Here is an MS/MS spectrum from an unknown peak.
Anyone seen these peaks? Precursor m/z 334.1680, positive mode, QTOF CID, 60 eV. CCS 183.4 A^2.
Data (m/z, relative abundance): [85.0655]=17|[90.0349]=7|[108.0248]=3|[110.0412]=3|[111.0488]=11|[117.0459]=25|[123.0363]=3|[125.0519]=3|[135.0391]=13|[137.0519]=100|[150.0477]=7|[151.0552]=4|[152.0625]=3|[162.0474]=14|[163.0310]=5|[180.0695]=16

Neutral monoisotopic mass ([M+H]+): 334.1680 - 1.0073 = 333.1607 Da
Candidates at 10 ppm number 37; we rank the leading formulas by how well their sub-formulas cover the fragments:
C16H20FN5O2 +1.9 ppm, 94%
C17H24N3O2P +0.3 ppm, 85%
C11H23N7O3S +7.2 ppm, 85%
C11H18F3N9 -9.0 ppm, 79%
C14H19F4N5 +9.2 ppm, 77%
C17H24N3O2P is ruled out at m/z 111.0488, a fragment that C16H20FN5O2 explains as C6H6FN+.
Best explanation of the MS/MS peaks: C16H20FN5O2 (+1.9 ppm, RDBE 9).
Proposed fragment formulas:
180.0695 C7H7FN5+, loss of C9H14O2
111.0488 C6H6FN+, loss of C10H15N4O2
110.0412 C6H5FN+, loss of C10H16N4O2
108.0248 C6H3FN+, loss of C10H18N4O2
85.0655 C5H9O+, loss of C11H12FN5O
Substructure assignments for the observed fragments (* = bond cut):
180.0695 *Nc1ccc(-c2nnnn2*)c(F)c1
111.0488 *Nc1ccc(*)c(F)c1
110.0412 *Nc1ccc(*)c(F)c1
108.0248 *Nc1ccc(*)c(F)c1
In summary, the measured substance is CC1CCC(C(=O)Nc2ccc(-c3nnnn3C(C)C)c(F)c2)O1, of composition C16H20FN5O2.
